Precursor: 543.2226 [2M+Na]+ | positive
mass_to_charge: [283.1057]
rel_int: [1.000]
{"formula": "C14H16N2O3", "instrument": "Bruker timsTOF Pro 2", "collision_energy": "20 eV", "ccs": "233.8"}
